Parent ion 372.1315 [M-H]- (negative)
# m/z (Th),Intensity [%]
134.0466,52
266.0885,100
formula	C17H19N5O5
diagnostic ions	134.0466 = deprotonated adenine
class	Purine nucleosides
np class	Carbohydrates > Nucleosides > Purine nucleos(t)ides
smiles	OCC1OC(n2cnc3c(NCc4ccc(O)cc4)ncnc32)C(O)C1O
name	N6-(4-Hydroxybenzyl)-adenosine
reported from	Solanum lycopersicum, Gastrodia elata
instrument	Orbitrap ID-X
collision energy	stepped or merged NCE 15/20/60
